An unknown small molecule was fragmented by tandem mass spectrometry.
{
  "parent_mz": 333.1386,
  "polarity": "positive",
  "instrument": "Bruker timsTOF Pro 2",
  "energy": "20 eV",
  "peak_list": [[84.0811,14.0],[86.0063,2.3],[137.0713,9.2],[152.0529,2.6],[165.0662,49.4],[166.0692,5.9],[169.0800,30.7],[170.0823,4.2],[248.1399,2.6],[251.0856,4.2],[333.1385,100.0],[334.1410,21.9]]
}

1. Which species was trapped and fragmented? [M+H]+
2. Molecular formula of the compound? C16H20N4O2S
3. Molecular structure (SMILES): O=C(CCc1nc(C2CC2)no1)N1CCCCC1c1nccs1
